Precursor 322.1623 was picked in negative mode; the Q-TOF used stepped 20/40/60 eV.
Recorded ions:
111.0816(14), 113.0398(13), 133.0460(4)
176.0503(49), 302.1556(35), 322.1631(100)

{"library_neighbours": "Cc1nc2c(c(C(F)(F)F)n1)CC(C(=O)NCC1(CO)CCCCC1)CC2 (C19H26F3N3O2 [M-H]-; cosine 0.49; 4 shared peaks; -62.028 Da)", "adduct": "[M-H]-", "formula": "C18H23F2NO2", "smiles": "O=C(NCC1(CO)CCCCC1)C1CC1c1c(F)cccc1F", "name": "2-(2,6-difluorophenyl)-N-{[1-(hydroxymethyl)cyclohexyl]methyl}cyclopropane-1-carboxamide"}
